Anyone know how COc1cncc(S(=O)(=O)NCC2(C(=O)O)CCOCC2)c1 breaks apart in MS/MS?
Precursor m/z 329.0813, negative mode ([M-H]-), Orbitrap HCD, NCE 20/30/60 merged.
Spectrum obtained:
79.981  9 [H2NO2S-]
108.032  24
109.016  4 [C5H3NO2-]
123.056  11
171.994  21 [C5H4N2O3S-]
187.018  100 [C6H7N2O3S-]
329.081  37 [C13H17N2O6S-]
